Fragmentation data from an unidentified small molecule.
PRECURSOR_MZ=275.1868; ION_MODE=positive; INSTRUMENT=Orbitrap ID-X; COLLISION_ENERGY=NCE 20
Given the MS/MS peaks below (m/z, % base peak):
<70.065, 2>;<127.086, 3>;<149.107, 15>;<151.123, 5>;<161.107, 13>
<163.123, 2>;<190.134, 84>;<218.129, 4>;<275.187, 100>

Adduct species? [M+H]+
Molecular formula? C15H22N4O
SMILES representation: C=CCNC(=O)CN1CCc2ccnc(N(C)C)c2C1
